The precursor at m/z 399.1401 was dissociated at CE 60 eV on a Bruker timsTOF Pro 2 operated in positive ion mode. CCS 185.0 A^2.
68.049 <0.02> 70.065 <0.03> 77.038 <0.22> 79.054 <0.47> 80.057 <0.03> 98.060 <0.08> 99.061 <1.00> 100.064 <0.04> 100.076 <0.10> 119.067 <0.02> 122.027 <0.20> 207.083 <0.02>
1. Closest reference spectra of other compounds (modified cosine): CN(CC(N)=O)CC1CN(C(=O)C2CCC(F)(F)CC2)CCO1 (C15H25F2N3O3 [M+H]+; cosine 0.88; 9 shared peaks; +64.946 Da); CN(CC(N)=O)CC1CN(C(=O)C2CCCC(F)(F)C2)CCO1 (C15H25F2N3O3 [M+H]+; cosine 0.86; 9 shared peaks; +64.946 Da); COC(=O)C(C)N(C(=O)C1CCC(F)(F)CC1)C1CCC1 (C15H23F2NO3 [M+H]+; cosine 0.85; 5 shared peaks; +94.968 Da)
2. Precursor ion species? [M+H]+
3. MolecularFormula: C15H24F2N2O6S
4. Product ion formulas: 99.061 C6H8F+; 79.054 C6H7+; 77.038 C6H5+
5. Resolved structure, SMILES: CS(=O)(=O)N(CC(=O)O)CC1CN(C(=O)C2CCC(F)(F)CC2)CCO1
6. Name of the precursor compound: 2-(N-{[4-(4,4-difluorocyclohexanecarbonyl)morpholin-2-yl]methyl}methanesulfonamido)acetic acid
